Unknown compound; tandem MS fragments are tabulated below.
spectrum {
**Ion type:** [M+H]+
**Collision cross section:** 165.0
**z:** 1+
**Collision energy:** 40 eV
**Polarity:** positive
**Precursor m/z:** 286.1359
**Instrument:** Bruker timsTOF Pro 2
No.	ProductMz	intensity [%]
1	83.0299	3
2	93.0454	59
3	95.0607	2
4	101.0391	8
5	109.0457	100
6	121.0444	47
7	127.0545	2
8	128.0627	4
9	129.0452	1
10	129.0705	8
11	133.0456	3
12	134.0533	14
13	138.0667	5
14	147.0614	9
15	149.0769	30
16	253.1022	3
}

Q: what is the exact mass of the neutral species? 285.1277
Elemental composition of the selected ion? C16H17FN3O+
Q: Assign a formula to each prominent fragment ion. 149.0769 C10H10F+; 121.0444 C8H6F+; 109.0457 C7H6F+
Provide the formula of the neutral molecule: C16H16FN3O
Groups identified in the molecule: amide, benzene ring, aryl fluoride
Structure, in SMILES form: Cc1cnc(C(=O)NCC2(c3ccc(F)cc3)CC2)cn1
Substance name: N-{[1-(4-fluorophenyl)cyclopropyl]methyl}-5-methylpyrazine-2-carboxamide
